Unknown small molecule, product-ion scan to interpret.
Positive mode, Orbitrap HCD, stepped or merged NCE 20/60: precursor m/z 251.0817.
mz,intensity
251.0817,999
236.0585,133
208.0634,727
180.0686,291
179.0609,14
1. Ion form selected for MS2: [M+H]+
2. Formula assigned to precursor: C15H11N2O2+
3. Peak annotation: 236.0585 C14H8N2O2+, 208.0634 C13H8N2O+
4. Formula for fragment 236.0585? C14H8N2O2+
5. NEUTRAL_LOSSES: CH3 (a methyl radical) to 236.0585
6. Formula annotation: C15H10N2O2
7. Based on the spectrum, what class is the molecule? Alkaloids and derivatives / Indolonaphthyridine alkaloids
8. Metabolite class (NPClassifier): Alkaloids; Tryptophan alkaloids
9. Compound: 9-Methoxycanthin-6-one
10. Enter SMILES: COc1ccc2c3ccnc4ccc(=O)n(c2c1)c43
